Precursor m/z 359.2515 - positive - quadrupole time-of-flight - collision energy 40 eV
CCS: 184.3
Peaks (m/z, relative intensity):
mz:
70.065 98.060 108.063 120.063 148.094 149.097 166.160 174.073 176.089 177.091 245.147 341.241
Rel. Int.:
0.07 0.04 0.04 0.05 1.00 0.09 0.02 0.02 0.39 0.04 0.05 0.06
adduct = [M+H]+
fragments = 176.089 C8H12F2NO+; 148.094 C7H12F2N+; 70.065 C4H8N+
formula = C19H32F2N2O2
rdbe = 4
groups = amide; alcohol; tertiary amine; piperidine; pyrrolidine
smiles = CC1(O)CCCCC1C1CCCN1C(=O)C1CCCN(CC(F)F)C1
